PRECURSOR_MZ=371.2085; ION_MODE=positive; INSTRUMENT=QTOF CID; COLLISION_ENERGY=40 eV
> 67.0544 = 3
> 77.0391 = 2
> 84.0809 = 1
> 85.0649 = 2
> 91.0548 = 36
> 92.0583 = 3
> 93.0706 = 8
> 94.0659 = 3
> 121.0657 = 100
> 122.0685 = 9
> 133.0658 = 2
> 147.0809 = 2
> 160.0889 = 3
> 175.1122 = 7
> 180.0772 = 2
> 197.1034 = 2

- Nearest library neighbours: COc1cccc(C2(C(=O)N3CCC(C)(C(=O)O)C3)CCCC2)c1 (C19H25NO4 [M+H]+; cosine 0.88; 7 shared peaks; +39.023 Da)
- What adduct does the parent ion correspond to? [M+H]+
- State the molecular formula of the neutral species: C20H26N4O3
- Any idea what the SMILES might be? COc1ccccc1C1(CNC(=O)c2cn(CC3(C)COC3)nn2)CCC1
